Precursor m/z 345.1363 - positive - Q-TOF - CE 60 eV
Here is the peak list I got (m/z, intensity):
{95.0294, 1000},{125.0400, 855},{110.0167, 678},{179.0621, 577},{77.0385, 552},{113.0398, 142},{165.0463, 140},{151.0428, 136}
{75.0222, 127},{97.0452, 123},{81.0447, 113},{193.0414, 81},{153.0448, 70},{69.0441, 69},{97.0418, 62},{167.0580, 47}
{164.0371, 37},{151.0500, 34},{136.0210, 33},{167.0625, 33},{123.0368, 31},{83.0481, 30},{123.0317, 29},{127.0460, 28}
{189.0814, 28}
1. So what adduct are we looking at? [M+H]+
2. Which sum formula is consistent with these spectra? C17H17FN4O3
3. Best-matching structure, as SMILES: COc1cc(-c2noc(C3OCCC3Cn3ccnc3)n2)ccc1F
